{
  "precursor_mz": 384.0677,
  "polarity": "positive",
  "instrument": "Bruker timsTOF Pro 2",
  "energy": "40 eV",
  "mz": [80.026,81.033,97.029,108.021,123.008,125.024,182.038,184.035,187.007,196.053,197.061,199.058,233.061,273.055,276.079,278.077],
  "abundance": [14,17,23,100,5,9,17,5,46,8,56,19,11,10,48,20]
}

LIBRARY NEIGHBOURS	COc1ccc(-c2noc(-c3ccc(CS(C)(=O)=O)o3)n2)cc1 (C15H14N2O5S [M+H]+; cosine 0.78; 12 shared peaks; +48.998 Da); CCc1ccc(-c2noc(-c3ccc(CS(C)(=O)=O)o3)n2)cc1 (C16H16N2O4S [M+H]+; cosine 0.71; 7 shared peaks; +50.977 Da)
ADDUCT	[M+H]+
CANDIDATE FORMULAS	C17H18ClNO5S (+2.6 ppm), C10H12F3N7O4S (-5.0 ppm), C19H13NO8 (-9.6 ppm), C10H15FN5O8P (-9.9 ppm); 171 CHNOPSFCl formulas within 10 ppm
FORMULA	C17H18ClNO5S
PRECURSOR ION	C17H19ClNO5S+
FRAGMENTS	276.079 C15H15ClNO2+; 187.007 C7H7O4S+; 182.038 C9H9ClNO+; 97.029 C5H5O2+; 81.033 C5H5O+
SMILES	COc1ccc(Cl)c2c1N(C(=O)c1ccc(CS(C)(=O)=O)o1)CCC2
